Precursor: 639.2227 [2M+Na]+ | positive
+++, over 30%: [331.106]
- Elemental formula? C18H16N2O3
- double_bond_equivalents: 12
- Instrument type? Bruker timsTOF Pro 2
- Which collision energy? 40 eV
- CCS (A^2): 251.3
